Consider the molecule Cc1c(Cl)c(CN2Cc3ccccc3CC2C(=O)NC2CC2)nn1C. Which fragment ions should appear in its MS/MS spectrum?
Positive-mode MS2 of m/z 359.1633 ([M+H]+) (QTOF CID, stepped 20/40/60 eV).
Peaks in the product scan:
mz_values = [130.0660, 143.0382, 145.0401, 274.1111, 359.1637]
intensity_values = [7, 100, 4, 70, 30]
